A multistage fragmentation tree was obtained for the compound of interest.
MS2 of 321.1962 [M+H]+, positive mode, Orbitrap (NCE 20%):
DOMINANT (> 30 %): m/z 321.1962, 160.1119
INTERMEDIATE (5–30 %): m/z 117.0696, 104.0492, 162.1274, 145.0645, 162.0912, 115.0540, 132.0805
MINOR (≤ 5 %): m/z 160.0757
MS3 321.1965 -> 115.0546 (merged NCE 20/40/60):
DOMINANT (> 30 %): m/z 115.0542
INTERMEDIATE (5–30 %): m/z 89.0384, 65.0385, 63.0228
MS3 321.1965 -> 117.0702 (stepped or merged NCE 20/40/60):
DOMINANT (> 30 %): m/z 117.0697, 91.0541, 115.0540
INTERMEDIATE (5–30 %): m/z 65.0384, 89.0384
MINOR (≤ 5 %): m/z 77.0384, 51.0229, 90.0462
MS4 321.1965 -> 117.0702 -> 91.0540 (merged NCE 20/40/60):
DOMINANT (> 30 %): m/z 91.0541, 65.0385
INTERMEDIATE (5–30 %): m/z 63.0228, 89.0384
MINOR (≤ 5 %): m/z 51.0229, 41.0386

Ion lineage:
C21H25N2O+ -(C12H18N2O)-> C9H7+
C21H25N2O+ -(C12H16N2O)-> C9H9+ -(C2H2)-> C7H7+
Question: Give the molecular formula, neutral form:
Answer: C21H24N2O
Question: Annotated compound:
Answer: N'-(3-methyl-1-phenylbutylidene)-2-phenylcyclopropanecarbohydrazide
Question: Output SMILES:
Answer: CC(C)CC(=NNC(=O)C1CC1c1ccccc1)c1ccccc1
